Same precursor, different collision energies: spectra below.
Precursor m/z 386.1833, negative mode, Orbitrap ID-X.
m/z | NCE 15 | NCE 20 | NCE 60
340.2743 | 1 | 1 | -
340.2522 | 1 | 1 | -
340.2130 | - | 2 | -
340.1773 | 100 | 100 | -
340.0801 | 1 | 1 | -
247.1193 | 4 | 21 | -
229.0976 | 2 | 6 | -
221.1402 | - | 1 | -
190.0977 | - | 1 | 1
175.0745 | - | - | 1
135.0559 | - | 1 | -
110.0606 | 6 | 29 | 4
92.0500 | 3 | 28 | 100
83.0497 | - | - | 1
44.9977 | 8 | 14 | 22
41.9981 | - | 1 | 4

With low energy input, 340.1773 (C18H22N5O2-) is the prominent product ion; with high energy input, 92.0500 (C6H6N-) is.
ADDUCT: [M+HCOO]-
FRAGMENTS: 340.1773 C18H22N5O2-, 247.1193 C12H15N4O2-, 110.0606 C6H8NO-, 92.0500 C6H6N-
FORMULA: C18H23N5O2
SMILES: CN(C(=O)C1CCCN(C(=O)Nc2ccccc2)C1)c1cnn(C)c1
